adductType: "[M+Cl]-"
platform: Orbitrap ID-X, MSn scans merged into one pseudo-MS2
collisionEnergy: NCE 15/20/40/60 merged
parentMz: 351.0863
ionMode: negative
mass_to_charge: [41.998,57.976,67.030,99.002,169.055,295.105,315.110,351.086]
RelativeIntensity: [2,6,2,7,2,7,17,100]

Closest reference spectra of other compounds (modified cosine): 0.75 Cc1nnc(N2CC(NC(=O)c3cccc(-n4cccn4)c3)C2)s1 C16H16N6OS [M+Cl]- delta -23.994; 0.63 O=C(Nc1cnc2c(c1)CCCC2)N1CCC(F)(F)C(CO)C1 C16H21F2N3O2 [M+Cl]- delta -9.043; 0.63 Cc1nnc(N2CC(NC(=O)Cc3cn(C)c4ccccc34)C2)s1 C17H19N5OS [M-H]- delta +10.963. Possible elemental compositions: C13H18F2N4OS (-0.1 ppm), C10H16F4N4O3 (+3.3 ppm), C12H22F2O5S (+4.1 ppm), C12H17FN4O5 (-4.4 ppm); 25 CHNOPSFCl formulas within 5 ppm. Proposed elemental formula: C13H18F2N4OS. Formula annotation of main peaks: 315.110 C13H17F2N4OS-; 295.105 C13H16FN4OS-. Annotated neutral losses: ClH (hydrogen chloride) to 315.110. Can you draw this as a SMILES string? Cc1nnc(N2CC(NC(=O)C3CCC(F)(F)CC3)C2)s1.
